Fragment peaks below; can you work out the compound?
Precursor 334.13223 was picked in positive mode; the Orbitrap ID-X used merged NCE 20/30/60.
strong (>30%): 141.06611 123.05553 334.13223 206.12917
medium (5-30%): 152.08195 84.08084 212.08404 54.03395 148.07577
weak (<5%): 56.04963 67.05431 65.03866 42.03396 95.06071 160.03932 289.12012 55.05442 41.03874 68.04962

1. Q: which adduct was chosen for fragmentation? [M+H]+
2. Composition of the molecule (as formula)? C17H20ClN3O2
3. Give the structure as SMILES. Cc1[nH]nc(C(=O)N2CCC(Oc3ccccc3Cl)CC2)c1C
